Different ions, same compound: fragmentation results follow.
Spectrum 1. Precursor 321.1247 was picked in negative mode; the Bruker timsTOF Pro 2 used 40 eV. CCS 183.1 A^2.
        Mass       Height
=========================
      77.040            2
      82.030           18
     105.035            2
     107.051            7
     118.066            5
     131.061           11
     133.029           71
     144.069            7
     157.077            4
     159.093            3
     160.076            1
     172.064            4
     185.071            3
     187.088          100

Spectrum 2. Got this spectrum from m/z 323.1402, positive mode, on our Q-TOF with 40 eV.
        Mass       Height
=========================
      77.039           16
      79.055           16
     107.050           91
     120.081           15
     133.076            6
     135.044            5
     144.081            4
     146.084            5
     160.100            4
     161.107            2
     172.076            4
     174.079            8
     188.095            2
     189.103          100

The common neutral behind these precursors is 322.1320 from 321.1247 as [M-H]-, 322.1329 from 323.1402 as [M+H]+.
formula	C19H18N2O3
fragments	from the [M+H]+ precursor, 189.103 C11H13N2O+; 120.081 C8H10N+; 107.050 C7H7O+; 79.055 C6H7+; 77.039 C6H5+
smiles	Cc1coc(-c2ccc(C)c(NC(=O)Cc3ccccc3O)c2)n1
